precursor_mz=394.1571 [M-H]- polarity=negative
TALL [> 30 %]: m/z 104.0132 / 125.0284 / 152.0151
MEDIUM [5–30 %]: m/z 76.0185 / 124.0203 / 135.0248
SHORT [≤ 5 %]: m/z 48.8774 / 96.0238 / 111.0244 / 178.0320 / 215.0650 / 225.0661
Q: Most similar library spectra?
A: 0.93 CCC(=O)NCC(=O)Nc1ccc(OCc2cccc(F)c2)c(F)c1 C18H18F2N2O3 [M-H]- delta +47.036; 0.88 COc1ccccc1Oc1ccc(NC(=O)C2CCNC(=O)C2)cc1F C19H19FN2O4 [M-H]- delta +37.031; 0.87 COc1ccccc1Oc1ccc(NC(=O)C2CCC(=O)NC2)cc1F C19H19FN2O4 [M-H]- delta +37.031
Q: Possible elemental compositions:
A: C22H22FN3O3 (-0.4 ppm), C25H21N3O2 (+2.5 ppm), C12H28F2N3O7P (+2.7 ppm), C16H28Cl2FN5O (-2.8 ppm); 100 CHNOPSFCl formulas within 10 ppm
Q: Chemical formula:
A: C22H22FN3O3
Q: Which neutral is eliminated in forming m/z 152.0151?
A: C15H18N2O
Q: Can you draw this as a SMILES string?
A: COc1ccc(NC(=O)C2CCOC2c2ccnn2Cc2ccccc2)cc1F
Q: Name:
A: (2S,3S)-2-(1-benzyl-1H-pyrazol-5-yl)-N-(3-fluoro-4-methoxyphenyl)oxolane-3-carboxamide
Q: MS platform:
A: Bruker timsTOF Pro 2
Q: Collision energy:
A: 60 eV
Q: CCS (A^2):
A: 205.3
